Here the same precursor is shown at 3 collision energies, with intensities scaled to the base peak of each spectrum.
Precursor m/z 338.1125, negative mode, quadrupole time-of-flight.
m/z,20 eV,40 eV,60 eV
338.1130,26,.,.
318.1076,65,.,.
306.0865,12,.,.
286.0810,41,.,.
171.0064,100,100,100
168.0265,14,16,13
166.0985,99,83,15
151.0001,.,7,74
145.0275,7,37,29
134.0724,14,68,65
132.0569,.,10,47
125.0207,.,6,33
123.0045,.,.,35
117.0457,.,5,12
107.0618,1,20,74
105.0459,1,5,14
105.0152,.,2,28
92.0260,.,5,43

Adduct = [M-H]-
Fragments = 318.1076 C16H14F2N3O2-; 306.0865 C15H11F3N3O-; 171.0064 C8H2F3O-; 168.0265 C8H4F2NO-; 166.0985 C8H12N3O-; 151.0001 C8HF2O-; 145.0275 C7H4F3-; 134.0724 C7H8N3-
Formula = C16H16F3N3O2
Name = 1-[(2S,4R)-2-(1H-imidazol-2-yl)-4-methoxypyrrolidin-1-yl]-2-(2,4,5-trifluorophenyl)ethan-1-one
Smiles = COC1CC(c2ncc[nH]2)N(C(=O)Cc2cc(F)c(F)cc2F)C1
